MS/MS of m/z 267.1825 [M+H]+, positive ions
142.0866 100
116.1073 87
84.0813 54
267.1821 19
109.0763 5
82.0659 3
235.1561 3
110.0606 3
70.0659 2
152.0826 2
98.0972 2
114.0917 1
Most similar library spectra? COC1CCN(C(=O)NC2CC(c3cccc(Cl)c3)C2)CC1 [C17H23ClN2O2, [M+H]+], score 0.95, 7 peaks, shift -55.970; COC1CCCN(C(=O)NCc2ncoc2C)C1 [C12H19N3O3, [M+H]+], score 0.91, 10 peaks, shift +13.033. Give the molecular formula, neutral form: C13H22N4O2. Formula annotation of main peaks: 142.0866 C7H12NO2+, 116.1073 C6H14NO+, 84.0813 C5H10N+. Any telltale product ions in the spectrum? 84.0813 = tetrahydropyridinium (piperidine type). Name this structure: 3-methoxy-N-[2-(1-methyl-1H-pyrazol-4-yl)ethyl]piperidine-1-carboxamide. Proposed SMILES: COC1CCCN(C(=O)NCCc2cnn(C)c2)C1. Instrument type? Bruker timsTOF Pro 2. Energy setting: 20 eV. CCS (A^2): 158.9.
